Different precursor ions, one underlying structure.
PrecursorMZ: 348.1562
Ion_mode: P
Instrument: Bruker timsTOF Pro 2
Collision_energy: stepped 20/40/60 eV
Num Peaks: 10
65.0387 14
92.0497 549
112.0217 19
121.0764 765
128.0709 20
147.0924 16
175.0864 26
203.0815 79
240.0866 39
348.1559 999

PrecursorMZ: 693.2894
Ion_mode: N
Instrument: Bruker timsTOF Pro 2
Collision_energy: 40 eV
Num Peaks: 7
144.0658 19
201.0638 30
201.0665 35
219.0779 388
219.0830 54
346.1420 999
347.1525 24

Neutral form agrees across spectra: 347.1489 from 348.1562 as [M+H]+, 347.1483 from 693.2894 as [2M-H]-.
{"formula": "C17H21N3O5", "fragments": "from the [2M-H]- precursor, 346.1420 C17H20N3O5-; 219.0779 C11H11N2O3-; 201.0665 C11H9N2O2-", "smiles": "O=C(O)CC1CN(C(=O)C2CC(=O)N(Cc3ccccn3)C2)CCO1", "name": "2-(4-{5-oxo-1-[(pyridin-2-yl)methyl]pyrrolidine-3-carbonyl}morpholin-2-yl)acetic acid"}
